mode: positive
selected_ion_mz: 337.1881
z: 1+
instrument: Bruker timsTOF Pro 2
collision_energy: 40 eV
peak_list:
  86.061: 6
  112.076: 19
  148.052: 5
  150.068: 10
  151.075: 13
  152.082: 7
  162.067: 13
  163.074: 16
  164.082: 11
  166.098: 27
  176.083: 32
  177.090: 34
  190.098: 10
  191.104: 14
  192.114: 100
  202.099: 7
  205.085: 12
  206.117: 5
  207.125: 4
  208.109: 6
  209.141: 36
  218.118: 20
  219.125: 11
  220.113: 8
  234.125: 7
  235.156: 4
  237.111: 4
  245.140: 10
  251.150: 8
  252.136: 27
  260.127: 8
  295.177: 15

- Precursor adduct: [M+H]+
- What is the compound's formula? C16H24N4O4
- Enter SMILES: COc1ccc(NC(=O)C(C)OC)c(N2CCN(C(C)=O)CC2)n1
